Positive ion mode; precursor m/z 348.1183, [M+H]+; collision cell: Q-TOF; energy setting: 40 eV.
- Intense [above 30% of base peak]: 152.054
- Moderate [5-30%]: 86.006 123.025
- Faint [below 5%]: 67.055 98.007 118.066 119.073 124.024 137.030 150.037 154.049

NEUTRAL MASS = 347.1104
PRECURSOR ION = C17H19FN3O2S+
FRAGMENTS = 123.025 C7H4FO+; 86.006 C3H4NS+
FORMULA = C17H18FN3O2S
RDBE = 10
GROUPS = amide; benzene ring; thiazole; aryl fluoride
SMILES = O=C(CNC(=O)c1cccc(F)c1)NC1(c2nccs2)CCCC1
